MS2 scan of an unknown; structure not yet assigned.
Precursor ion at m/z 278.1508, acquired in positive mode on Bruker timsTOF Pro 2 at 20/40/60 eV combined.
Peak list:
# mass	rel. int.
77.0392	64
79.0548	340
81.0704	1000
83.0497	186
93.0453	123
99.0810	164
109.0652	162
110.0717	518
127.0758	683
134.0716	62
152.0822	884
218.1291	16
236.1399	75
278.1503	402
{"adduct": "[M+H]+", "formula": "C14H19N3O3", "smiles": "CC(=O)Nc1cccnc1NC(=O)C1CCCOCC1"}
